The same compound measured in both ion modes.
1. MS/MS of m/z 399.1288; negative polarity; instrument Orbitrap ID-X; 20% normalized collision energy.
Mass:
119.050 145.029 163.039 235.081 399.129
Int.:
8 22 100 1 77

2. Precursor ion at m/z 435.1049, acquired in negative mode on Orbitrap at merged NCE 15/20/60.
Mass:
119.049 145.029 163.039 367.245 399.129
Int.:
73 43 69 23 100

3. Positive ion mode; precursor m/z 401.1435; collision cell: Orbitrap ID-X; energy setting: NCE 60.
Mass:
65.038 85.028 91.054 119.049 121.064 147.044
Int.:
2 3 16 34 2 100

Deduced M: 400.1361 from 399.1288 as [M-H]-, 400.1355 from 435.1049 as [M+Cl]-, 400.1362 from 401.1435 as [M+H]+.
formula: C18H24O10
fragments: from the [M-H]- precursor, 163.039 C9H7O3-; 145.029 C9H5O2-; 119.050 C8H7O-
class: Lipids and lipid-like molecules > Glycerolipids
smiles: O=C(C=Cc1ccc(O)cc1)OCC(O)COC1OC(CO)C(O)C(O)C1O
name: Regaloside A
main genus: Lilium
